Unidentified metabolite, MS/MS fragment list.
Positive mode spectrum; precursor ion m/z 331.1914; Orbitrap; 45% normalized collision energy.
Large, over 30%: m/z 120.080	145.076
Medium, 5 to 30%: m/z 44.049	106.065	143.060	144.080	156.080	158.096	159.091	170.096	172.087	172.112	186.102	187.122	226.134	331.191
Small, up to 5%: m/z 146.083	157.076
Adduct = [M+H]+
Formula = C21H22N4
Smiles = Cc1nc2ccccc2nc1N1CC2CN(c3ccccc3)CC2C1
